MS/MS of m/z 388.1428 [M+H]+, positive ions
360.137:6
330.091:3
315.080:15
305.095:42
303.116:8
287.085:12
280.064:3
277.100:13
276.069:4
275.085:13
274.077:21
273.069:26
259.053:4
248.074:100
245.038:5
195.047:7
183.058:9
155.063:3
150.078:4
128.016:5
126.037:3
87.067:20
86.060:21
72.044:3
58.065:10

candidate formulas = C19H14FN9 (-0.2 ppm), C10H25N7O5S2 (-0.9 ppm), C18H21N5O3S (-2.5 ppm), C17H29Cl2F2NS (-2.7 ppm), C11H26N5O6PS (+3.6 ppm); 56 CHNOPSFCl formulas within 5 ppm
formula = C18H21N5O3S
smiles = CCNC(=O)Cn1cc(-c2csc(-c3ccc(OCC)c(OC)c3)n2)nn1
instrument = Orbitrap ID-X
collision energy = NCE 30
